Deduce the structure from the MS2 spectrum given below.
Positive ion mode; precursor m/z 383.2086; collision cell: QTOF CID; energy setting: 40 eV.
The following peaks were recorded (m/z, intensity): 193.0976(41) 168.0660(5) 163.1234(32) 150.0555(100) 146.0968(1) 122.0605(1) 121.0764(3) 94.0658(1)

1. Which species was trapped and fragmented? [M+H]+
2. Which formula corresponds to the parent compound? C21H26N4O3
3. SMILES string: C1(c2nc(C(=O)NC(C)C(=O)Nc3cccc(N4CCCC4)c3)co2)CCC1
